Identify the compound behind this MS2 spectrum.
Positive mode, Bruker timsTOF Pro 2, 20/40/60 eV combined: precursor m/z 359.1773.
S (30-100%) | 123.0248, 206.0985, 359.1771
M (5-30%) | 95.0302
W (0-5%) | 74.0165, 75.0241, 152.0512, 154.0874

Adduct [M+H]+ -> M = 359.1773 - 1.0073 = 358.1700 Da
formula_candidates=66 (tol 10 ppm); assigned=C20H23FN2O3; error=+2.1 ppm; rdbe=10
Peak-by-peak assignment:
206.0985 C12H13FNO+, loss of C8H11NO2
123.0248 C7H4FO+, loss of C13H20N2O2
95.0302 C6H4F+, loss of C14H20N2O3
Substructure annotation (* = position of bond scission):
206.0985 *C1CCCN(C(=O)c2ccc(F)cc2)C1
123.0248 *C(=O)c1ccc(F)cc1
95.0302 *c1ccc(F)cc1
Assigned: N-(3,5-dimethoxyphenyl)-1-(4-fluorobenzoyl)piperidin-3-amine / C20H23FN2O3 / COc1cc(NC2CCCN(C(=O)c3ccc(F)cc3)C2)cc(OC)c1
Any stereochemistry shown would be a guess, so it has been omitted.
